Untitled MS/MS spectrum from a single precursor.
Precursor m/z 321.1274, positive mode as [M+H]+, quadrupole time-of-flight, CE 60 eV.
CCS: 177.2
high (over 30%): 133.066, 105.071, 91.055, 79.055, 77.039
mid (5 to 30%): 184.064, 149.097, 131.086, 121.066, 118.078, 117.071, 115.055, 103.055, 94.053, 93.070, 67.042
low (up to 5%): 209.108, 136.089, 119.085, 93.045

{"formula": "C16H20N2O3S", "smiles": "COc1ccc(C(C)(C)C)cc1S(=O)(=O)Nc1ccccn1"}
